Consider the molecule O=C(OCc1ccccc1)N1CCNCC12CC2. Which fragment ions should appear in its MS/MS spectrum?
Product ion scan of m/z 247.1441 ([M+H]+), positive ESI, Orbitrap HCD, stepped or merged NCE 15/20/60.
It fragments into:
Intense: 91.054 [C7H7+]. Moderate: 203.154 [C13H19N2+] 156.089 [C7H12N2O2+] 247.144 [C14H19N2O2+] 174.115 [C11H14N2+]. Faint: 83.060 [C4H7N2+] 65.038 [C5H5+] 111.092 [C6H11N2+] 155.081 [C7H11N2O2+].
